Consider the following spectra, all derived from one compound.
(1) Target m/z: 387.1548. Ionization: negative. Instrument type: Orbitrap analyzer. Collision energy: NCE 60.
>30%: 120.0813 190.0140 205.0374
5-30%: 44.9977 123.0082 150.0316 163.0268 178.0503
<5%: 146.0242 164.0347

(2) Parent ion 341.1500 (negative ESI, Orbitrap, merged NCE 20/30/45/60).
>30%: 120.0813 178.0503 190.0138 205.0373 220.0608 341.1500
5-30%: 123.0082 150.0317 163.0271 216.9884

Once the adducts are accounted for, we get 342.1566 from 387.1548 as [M+HCOO]-, 342.1573 from 341.1500 as [M-H]-.
{"formula": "C19H22N2O4", "fragments": "from the [M+HCOO]- precursor, 205.0374 C10H7NO4-; 178.0503 C9H8NO3-; 163.0268 C8H5NO3-; 150.0316 C8H6O3-; 120.0813 C8H10N-", "smiles": "COc1ccc(C(=O)NCC(=O)Nc2cc(C)cc(C)c2)cc1OC"}
